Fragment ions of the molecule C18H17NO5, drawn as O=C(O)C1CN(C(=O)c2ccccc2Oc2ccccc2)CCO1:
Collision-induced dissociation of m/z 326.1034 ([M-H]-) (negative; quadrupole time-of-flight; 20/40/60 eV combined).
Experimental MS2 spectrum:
mz: [92.0515, 93.0351, 116.0517, 118.0669, 145.0297, 169.0652, 238.0879, 326.1042]
h: [370, 69, 50, 239, 23, 47, 324, 1000]
CCS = 178.6
